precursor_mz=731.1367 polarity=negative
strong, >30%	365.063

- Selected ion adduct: [2M-H]-
- Calculate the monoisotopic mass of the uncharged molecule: 366.0708
- Best-fit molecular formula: C16H18N2O4S2
- Instrument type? Bruker timsTOF Pro 2
- Energy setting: 20 eV
- Collision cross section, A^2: 254.6
